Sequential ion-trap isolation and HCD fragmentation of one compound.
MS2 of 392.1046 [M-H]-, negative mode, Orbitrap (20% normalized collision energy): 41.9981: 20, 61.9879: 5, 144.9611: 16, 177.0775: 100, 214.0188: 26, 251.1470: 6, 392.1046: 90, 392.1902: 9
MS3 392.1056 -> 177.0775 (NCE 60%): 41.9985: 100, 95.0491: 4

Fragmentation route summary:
C18H20Cl2N5O- -(C10H11Cl2N)-> C8H9N4O-
Molecular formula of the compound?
C18H21Cl2N5O
Connectivity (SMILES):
Cc1nc2n(n1)CC(NC(=O)N1CCCC1c1ccc(Cl)c(Cl)c1)CC2
